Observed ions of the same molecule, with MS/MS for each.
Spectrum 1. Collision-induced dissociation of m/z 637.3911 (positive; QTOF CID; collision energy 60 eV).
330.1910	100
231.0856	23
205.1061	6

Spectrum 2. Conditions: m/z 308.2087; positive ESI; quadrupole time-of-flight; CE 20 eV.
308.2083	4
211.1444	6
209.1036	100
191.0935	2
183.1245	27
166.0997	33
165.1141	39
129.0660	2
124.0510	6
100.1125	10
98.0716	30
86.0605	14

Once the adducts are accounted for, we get 307.2009 from 637.3911 as [2M+Na]+, 307.2014 from 308.2087 as [M+H]+.
Q: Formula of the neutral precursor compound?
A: C15H25N5O2
Q: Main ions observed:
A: from the [M+H]+ precursor, 209.1036 C9H13N4O2+; 183.1245 C8H15N4O+; 165.1141 C8H13N4+; 98.0716 C4H8N3+; 86.0605 C4H8NO+
Q: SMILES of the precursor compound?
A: Cn1ccc(NC(=O)CCCNC(=O)NC2CCCCC2)n1
Q: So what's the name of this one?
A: 4-[(cyclohexylcarbamoyl)amino]-N-(1-methyl-1H-pyrazol-3-yl)butanamide
